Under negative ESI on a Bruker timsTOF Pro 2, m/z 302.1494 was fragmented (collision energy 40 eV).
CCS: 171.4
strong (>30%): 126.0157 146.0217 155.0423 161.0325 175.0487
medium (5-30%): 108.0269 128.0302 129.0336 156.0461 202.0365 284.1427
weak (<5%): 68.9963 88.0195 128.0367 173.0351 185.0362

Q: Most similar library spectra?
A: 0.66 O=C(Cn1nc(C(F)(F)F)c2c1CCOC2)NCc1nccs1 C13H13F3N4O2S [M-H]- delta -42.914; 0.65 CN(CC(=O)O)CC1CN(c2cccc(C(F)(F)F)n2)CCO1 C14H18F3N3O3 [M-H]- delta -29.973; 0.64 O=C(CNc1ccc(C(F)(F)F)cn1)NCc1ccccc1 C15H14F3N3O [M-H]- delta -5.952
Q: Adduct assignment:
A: [M-H]-
Q: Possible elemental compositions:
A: C9H18FN9O2 (-0.2 ppm), C14H20F3N3O (+2.7 ppm), C12H17N9O (+3.5 ppm), C16H21N3O3 (-5.3 ppm); 21 CHNOPSFCl formulas within 10 ppm
Q: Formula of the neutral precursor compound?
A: C14H20F3N3O
Q: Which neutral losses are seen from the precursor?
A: H2O (water) to 284.1427
Q: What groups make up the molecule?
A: alcohol; tertiary amine; pyridine; piperidine; trifluoromethyl
Q: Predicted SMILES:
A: OC(CNc1cccc(C(F)(F)F)n1)CN1CCCCC1
Q: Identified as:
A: 1-(piperidin-1-yl)-3-{[6-(trifluoromethyl)pyridin-2-yl]amino}propan-2-ol
